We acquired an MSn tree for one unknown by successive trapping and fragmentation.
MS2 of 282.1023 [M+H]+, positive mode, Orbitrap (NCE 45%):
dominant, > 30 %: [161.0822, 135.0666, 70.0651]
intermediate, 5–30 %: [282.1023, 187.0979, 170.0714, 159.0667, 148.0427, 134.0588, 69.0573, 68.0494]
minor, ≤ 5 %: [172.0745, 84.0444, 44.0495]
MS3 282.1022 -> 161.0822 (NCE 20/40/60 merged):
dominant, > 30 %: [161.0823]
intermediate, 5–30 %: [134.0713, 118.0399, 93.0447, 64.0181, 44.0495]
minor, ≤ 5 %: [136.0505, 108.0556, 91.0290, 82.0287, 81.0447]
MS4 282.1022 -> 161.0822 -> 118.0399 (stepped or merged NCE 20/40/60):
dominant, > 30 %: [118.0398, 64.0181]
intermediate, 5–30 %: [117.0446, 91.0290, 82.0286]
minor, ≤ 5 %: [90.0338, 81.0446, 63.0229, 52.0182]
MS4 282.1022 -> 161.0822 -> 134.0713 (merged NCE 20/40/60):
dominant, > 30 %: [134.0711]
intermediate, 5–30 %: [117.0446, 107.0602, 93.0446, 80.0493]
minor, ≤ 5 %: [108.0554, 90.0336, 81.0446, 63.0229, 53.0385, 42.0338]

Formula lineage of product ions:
C11H16N5O2S+ -(C3H7NO2S)-> C8H9N4+ -(C2H5N)-> C6H4N3+
C11H16N5O2S+ -(C3H7NO2S)-> C8H9N4+ -(CHN)-> C7H8N3+
formula	C11H15N5O2S
smiles	N(c1ncnc2[nH]ccc12)C1CC(NS(C)(=O)=O)C1
